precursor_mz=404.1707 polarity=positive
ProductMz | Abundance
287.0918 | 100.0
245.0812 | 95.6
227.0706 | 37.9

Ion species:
[M+NH4]+
Give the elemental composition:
C21H22O7
Likely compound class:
Phenylpropanoids and polyketides > Coumarins and derivatives > Pyranocoumarins
Can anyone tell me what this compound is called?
Pteryxin
Structure, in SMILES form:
CC=C(C)C(=O)OC1c2c(ccc3ccc(=O)oc23)OC(C)(C)C1OC(C)=O
Instrument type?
Orbitrap ID-X
Energy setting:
NCE 20
